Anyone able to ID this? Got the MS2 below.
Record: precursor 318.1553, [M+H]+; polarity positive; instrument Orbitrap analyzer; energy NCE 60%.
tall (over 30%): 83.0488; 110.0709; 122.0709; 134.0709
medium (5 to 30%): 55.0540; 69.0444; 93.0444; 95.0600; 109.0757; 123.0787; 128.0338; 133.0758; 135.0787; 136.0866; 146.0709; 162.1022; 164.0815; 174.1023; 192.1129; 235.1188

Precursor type [M+H]+; M(neutral) = 318.1553 - 1.0073 = 317.1480 Da.
With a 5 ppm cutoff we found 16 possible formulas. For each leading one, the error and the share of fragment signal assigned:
C10H20ClN9O +0.3 ppm, 90%
C9H20N9O2P +0.8 ppm, 95%
C15H19N5O3 -2.4 ppm, 100%
Scoring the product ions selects C15H19N5O3 (mass error -2.4 ppm, RDBE 9).
Fragment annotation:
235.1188 C11H15N4O2+, loss of C4H5NO
162.1022 C9H12N3+, loss of C6H8N2O3
136.0866 C7H10N3+, loss of C8H10N2O3
134.0709 C7H8N3+, loss of C8H12N2O3
122.0709 C6H8N3+, loss of C9H12N2O3
110.0709 C5H8N3+, loss of C10H12N2O3
83.0488 C5H7O+, loss of C10H13N5O2
Cleavage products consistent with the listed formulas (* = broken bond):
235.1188 *C(=O)NC1CCOCC1Nc1ccnc(C)n1
136.0866 *CC(*)Nc1ccnc(C)n1
134.0709 *CC(*)Nc1ccnc(C)n1
122.0709 *C(*)Nc1ccnc(C)n1
Conclusion: 5-methyl-N-[(3S,4S)-3-[(2-methylpyrimidin-4-yl)amino]oxan-4-yl]-1,2-oxazole-3-carboxamide, C15H19N5O3, Cc1nccc(NC2COCCC2NC(=O)c2cc(C)on2)n1.
